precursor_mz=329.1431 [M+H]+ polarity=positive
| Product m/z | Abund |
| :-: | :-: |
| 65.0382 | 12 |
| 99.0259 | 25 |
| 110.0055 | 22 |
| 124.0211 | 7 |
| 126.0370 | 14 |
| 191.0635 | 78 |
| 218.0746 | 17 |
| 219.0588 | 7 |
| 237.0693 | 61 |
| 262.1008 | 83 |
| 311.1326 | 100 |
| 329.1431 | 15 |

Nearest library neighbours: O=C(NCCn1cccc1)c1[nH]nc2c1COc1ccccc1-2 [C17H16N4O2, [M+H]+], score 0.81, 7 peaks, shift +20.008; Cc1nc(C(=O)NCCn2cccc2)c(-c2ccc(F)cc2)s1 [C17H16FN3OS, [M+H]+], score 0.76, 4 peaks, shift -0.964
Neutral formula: C17H20N4OS
Annotated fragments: 311.1326 C17H19N4S+, 262.1008 C13H16N3OS+, 219.0588 C11H11N2OS+, 218.0746 C11H12N3S+, 191.0635 C10H11N2S+, 126.0370 C6H8NS+, 124.0211 C6H6NS+, 65.0382 C5H5+
Structure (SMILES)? N(CCn1cccc1)C(=O)c1nc(-n2cccc2)sc1C(C)C
Instrument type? Orbitrap ID-X
Collision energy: stepped or merged NCE 20/30/60
